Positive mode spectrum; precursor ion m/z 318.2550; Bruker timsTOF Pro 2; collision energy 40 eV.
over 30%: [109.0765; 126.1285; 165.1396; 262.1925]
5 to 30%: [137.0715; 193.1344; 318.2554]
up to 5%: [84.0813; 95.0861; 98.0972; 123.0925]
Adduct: [M+H]+
Formula: C19H31N3O
Smiles: Cc1nn(CC(C)C)c(C)c1CC(=O)N1CCCC(C2CC2)C1
